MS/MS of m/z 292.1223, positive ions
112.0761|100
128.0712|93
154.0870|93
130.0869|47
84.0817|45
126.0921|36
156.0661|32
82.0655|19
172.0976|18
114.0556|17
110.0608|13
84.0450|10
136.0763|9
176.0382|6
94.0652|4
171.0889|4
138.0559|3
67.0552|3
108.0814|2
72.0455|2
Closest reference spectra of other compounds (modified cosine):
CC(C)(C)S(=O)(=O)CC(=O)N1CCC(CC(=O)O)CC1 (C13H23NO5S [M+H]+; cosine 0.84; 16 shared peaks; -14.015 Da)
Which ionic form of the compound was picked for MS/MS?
[M+H]+
So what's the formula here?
C12H21NO5S
Fragment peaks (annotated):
154.0870 C8H12NO2+; 130.0869 C6H12NO2+; 128.0712 C6H10NO2+; 112.0761 C6H10NO+; 84.0817 C5H10N+
Functional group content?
carboxylic acid; amide; sulfone; piperidine
Connectivity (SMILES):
CC(C)(C)S(=O)(=O)CC(=O)N1CCC(C(=O)O)CC1
Instrument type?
Bruker timsTOF Pro 2
Energy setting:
40 eV
CCS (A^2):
164.9
